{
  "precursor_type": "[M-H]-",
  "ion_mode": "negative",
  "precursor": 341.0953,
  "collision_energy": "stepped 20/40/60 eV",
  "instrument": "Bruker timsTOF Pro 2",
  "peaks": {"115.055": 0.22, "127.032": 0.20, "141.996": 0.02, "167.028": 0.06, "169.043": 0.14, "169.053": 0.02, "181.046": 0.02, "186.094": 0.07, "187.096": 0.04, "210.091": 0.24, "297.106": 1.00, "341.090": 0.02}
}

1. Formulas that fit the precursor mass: C10H14N8O6 (-3.1 ppm), C18H18N2O3S (-3.6 ppm), C9H20FN6O3PS (-3.9 ppm), C13H24ClFN2OS2 (+6.8 ppm); 89 CHNOPSFCl formulas within 10 ppm
2. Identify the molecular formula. C18H18N2O3S
3. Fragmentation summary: 297.106 C17H17N2OS-; 169.043 C7H9N2OS-; 167.028 C7H7N2OS-; 127.032 C5H7N2S-; 115.055 C9H7-
4. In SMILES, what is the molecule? O=C(O)c1csc(CCNC(=O)C2CC23CCc2ccccc23)n1
